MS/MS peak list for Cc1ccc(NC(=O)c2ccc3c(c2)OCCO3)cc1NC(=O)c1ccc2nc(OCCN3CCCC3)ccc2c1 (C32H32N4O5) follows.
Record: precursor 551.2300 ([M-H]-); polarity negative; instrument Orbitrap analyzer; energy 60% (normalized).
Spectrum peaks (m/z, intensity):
81.034	15	C5H5O-
105.022	43
107.013	23	C6H3O2-
109.029	16	C6H5O2-
143.037	33
144.045	52	C9H6NO-
255.077	12	C14H11N2O3-
262.097	18	C16H12N3O-
281.056	70	C15H9N2O4-
309.087	100	C17H13N2O4-
318.087	31	C18H12N3O3-
415.176	13	C24H23N4O3-
424.129	12	C25H18N3O4-
438.109	12	C25H16N3O5-
454.140	12	C26H20N3O5-
